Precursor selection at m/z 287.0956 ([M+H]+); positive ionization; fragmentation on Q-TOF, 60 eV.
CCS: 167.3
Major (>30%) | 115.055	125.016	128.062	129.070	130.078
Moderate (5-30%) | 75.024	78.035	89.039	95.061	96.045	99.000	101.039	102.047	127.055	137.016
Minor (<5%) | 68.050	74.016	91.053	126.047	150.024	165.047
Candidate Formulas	C9H14F4N4S (+2.8 ppm), C16H15ClN2O (+3.6 ppm), C9H17F2N2O4P (-3.8 ppm); 36 CHNOPSFCl formulas within 10 ppm
Formula	C16H15ClN2O
Precursor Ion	C16H16ClN2O+
Smiles	C1CC(C(=O)Nc2ccncc2)(c2ccccc2Cl)C1
